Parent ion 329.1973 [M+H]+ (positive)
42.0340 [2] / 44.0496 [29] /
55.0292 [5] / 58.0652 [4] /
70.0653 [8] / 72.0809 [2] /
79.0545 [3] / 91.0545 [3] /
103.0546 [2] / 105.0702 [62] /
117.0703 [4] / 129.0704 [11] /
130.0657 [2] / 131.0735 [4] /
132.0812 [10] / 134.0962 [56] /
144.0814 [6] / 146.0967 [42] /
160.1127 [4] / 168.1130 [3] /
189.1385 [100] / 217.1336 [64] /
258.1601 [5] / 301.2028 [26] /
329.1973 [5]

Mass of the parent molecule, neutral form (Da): 328.1899
Give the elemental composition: C18H24N4O2
Which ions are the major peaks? 301.2028 C17H25N4O+, 217.1336 C13H17N2O+, 189.1385 C12H17N2+, 146.0967 C10H12N+, 134.0962 C9H12N+, 129.0704 C10H9+, 105.0702 C8H9+, 44.0496 C2H6N+
Which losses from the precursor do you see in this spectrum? CO (carbon monoxide) to 301.2028
SMILES: CC(C)c1noc(CN2CCCNC(=O)C2Cc2ccccc2)n1
Instrument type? Orbitrap ID-X
Collision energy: merged NCE 15/20/60
